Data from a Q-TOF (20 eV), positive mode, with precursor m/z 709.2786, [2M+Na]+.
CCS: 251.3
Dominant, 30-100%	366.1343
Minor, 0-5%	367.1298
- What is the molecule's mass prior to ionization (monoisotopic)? 343.1445
- Formula: C17H18FN5O2
